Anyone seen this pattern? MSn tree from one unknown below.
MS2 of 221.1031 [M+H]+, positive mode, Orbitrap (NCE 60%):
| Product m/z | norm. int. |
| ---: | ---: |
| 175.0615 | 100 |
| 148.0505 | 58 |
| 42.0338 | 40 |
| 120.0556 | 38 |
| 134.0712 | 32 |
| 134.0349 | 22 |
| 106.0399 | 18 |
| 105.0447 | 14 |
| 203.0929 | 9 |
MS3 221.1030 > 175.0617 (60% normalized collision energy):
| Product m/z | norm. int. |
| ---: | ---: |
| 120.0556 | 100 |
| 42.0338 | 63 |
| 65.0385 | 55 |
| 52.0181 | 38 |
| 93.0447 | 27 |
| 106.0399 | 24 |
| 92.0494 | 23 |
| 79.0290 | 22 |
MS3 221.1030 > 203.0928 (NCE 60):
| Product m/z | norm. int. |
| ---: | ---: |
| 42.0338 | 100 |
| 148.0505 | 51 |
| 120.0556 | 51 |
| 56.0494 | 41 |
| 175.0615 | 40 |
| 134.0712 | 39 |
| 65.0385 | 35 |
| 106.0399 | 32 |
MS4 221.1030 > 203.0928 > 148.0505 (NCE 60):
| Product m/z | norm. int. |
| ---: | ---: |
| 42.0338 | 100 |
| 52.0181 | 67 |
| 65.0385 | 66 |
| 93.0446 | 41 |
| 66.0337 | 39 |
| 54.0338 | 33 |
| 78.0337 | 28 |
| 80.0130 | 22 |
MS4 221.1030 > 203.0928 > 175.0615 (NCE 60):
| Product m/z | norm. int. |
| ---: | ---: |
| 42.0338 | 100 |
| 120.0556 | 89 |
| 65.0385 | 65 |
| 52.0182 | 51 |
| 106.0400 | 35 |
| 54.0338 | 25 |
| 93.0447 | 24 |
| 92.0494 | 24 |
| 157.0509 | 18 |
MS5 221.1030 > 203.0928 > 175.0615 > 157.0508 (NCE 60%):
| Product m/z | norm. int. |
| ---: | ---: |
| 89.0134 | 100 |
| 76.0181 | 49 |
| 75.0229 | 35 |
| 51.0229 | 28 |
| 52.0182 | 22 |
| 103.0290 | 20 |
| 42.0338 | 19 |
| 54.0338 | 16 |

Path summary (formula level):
C10H13N4O2+ -(C2H6O)-> C8H7N4O+
C10H13N4O2+ -(H2O)-> C10H11N4O+ -(C3H5N)-> C7H6N3O+
C10H13N4O2+ -(H2O)-> C10H11N4O+ -(C2H4)-> C8H7N4O+ -(H2O)-> C8H5N4+
Identify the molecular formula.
C10H12N4O2
Best-matching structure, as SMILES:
CCn1cc(-c2nn(C)cc2C(=O)O)cn1
